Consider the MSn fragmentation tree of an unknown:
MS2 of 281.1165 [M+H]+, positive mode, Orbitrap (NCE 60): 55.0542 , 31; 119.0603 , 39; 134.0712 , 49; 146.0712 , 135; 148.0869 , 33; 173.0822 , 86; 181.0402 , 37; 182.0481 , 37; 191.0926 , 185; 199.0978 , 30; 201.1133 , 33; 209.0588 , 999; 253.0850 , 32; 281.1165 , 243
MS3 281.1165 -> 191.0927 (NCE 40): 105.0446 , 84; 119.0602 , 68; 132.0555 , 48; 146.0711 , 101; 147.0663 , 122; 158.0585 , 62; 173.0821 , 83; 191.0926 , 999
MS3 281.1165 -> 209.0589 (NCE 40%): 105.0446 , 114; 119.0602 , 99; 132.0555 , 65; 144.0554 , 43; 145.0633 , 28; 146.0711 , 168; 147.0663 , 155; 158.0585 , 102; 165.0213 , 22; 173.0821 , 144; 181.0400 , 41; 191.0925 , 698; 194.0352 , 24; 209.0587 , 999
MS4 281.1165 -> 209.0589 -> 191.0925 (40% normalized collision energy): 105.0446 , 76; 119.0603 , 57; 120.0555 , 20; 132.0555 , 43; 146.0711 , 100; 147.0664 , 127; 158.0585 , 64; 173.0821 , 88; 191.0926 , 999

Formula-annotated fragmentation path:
C13H18ClN4O+ -(C4H8O)-> C9H10ClN4+
Formula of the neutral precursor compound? C13H17ClN4O
Give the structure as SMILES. Cc1nn(C)c2nc(N3CCC(O)CC3)cc(Cl)c12
